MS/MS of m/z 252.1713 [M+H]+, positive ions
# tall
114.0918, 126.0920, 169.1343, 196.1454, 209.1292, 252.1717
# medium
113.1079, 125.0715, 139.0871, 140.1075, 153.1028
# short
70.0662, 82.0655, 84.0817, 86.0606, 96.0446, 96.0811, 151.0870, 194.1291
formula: C13H21N3O2
smiles: C1CN(Cc2cc(C)on2)CCCN1C(=O)CC
instrument: Bruker timsTOF Pro 2
collision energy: stepped 20/40/60 eV
ccs: 156.4
